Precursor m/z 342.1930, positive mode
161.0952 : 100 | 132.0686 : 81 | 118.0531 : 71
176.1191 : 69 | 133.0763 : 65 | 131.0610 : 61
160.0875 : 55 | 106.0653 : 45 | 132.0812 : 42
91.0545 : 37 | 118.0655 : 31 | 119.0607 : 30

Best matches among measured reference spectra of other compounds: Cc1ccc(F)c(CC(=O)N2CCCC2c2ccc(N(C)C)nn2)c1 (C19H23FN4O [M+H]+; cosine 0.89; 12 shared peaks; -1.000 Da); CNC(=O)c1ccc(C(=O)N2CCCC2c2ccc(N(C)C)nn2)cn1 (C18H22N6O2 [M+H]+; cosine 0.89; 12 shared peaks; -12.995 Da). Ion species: [M+H]+. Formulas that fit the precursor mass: C10H25ClFN9O (+0.8 ppm), C18H23N5O2 (+1.6 ppm), C13H29FN3O4P (-6.6 ppm), C15H27N5O2S (-8.3 ppm); 32 CHNOPSFCl formulas within 10 ppm. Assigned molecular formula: C18H23N5O2. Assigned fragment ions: 176.1191 C10H14N3+, 132.0686 C8H8N2+, 118.0531 C7H6N2+. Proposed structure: Cc1nc(C2CC2)oc1C(=O)N1CCCC1c1ccc(N(C)C)nn1. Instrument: Bruker timsTOF Pro 2. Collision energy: 60 eV. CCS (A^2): 188.0.
